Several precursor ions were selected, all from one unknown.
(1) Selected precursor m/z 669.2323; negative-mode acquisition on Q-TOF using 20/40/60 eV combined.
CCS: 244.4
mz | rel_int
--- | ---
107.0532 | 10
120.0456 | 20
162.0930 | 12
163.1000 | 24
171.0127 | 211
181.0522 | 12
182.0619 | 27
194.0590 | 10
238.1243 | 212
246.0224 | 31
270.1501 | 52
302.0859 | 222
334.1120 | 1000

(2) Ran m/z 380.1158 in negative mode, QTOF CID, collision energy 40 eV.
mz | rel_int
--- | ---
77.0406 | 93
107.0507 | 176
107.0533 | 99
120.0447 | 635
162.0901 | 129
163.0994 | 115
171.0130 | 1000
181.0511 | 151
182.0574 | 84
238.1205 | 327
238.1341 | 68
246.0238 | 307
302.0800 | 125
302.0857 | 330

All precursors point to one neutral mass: 335.1198 from 669.2323 as [2M-H]-, 335.1176 from 380.1158 as [M+HCOO]-.
1. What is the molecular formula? C17H21NO4S
2. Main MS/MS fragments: from the [M+HCOO]- precursor, 302.0857 C16H16NO3S-; 246.0238 C12H8NO3S-; 171.0130 C7H7O3S-; 120.0447 C7H6NO-; 107.0507 C7H7O-
3. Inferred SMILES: COc1ccccc1S(=O)(=O)N(CC(C)C)c1cccc(O)c1
